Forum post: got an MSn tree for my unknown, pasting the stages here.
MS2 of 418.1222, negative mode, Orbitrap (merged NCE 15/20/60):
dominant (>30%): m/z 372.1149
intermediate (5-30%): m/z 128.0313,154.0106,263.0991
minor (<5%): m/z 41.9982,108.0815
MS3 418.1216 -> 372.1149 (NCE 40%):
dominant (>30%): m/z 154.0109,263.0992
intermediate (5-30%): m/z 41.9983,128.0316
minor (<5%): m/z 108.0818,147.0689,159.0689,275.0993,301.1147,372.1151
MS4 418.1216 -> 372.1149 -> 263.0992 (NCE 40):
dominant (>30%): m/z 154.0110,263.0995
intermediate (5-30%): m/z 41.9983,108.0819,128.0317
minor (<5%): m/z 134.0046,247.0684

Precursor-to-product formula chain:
C20H18F2N3O5- -(CH2O2)-> C19H16F2N3O3-
{"adduct": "[M+HCOO]-", "formula": "C19H17F2N3O3", "name": "GLP-26", "smiles": "C#CCNC(=O)C(=O)c1c(C)c(C(=O)Nc2ccc(F)c(F)c2)n(C)c1C"}
